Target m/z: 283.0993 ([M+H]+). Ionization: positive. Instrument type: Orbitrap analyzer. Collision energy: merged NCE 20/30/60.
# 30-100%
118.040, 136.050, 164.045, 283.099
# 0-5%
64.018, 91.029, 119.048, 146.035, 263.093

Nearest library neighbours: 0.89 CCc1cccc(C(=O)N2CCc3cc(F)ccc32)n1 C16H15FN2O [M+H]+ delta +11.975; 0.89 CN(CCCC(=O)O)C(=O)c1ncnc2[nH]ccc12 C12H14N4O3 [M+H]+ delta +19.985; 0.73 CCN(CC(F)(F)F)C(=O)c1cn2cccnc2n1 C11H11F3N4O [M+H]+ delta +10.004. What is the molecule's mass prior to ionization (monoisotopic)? 282.0917. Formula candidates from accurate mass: C9H19ClN4O2S (+1.1 ppm), C15H11FN4O (+1.2 ppm), C17H15ClN2 (-1.3 ppm), C7H15FN6O3S (+3.5 ppm); 14 CHNOPSFCl formulas within 5 ppm. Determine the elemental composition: C15H11FN4O. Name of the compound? 6-fluoro-1-{3H-imidazo[4,5-b]pyridine-7-carbonyl}-2,3-dihydro-1H-indole. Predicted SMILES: c1(F)ccc2c(c1)N(C(=O)c1ccnc3nc[nH]c13)CC2.
